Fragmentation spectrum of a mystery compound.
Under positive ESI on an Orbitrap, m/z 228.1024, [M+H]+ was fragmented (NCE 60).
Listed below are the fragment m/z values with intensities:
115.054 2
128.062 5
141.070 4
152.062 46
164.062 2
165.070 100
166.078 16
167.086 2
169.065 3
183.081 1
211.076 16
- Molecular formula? C14H13NO2
- Structure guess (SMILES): NCc1ccc(-c2cccc(C(=O)O)c2)cc1
